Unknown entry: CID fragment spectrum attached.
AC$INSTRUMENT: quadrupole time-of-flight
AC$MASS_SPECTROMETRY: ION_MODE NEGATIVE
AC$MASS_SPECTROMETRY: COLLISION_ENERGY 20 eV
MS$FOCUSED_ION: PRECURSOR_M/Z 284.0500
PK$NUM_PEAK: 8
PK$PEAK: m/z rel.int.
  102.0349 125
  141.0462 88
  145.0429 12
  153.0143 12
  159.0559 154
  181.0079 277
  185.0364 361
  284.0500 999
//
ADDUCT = [M-H]-
FORMULA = C14H11N3O2S
NAME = 2-[(4-cyanophenyl)formamido]-N-(thiophen-3-yl)acetamide
SMILES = N#Cc1ccc(C(=O)NCC(=O)Nc2ccsc2)cc1
